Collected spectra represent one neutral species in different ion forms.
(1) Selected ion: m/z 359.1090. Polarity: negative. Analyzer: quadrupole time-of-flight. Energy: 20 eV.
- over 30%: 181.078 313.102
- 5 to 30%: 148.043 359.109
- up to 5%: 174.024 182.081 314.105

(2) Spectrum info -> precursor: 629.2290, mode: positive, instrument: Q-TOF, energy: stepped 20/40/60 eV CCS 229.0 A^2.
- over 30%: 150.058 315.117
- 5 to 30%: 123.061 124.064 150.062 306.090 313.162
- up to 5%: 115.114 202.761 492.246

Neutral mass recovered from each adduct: 314.1108 from 359.1090 as [M+HCOO]-, 314.1109 from 629.2290 as [2M+H]+.
1. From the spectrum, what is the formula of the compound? C14H19FN2O3S
2. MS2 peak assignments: from the [2M+H]+ precursor, 150.058 C5H12NO2S+; 123.061 C8H8F+
3. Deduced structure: Cc1ccc(CNC(=O)NCC2CCCS2(=O)=O)cc1F
